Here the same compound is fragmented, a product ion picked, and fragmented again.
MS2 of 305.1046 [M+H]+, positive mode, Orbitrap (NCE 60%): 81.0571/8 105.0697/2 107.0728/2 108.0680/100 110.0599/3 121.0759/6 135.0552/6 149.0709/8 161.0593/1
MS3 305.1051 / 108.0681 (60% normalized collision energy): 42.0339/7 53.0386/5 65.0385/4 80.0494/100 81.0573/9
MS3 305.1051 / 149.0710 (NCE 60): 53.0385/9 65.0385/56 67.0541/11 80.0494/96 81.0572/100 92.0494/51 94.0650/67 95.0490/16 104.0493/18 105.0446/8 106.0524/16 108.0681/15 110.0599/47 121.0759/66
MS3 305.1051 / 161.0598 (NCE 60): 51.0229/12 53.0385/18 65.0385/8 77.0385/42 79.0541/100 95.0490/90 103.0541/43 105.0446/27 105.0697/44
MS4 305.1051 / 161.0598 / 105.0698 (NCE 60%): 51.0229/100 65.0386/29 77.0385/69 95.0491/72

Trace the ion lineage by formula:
C16H18ClN2O2+, minus C10H10ClO2 gives C6H8N2+
C16H18ClN2O2+, minus C8H9ClO gives C8H9N2O+
C16H18ClN2O2+, minus C6H9ClN2 gives C10H9O2+, minus C2O2 gives C8H9+
- what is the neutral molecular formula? C16H17ClN2O2
- Any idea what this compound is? 2-(2-chloro-4,6-dimethylphenoxy)-N-(6-methylpyridin-2-yl)acetamide
- Structure, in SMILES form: Cc1cc(C)c(OCC(=O)Nc2cccc(C)n2)c(Cl)c1
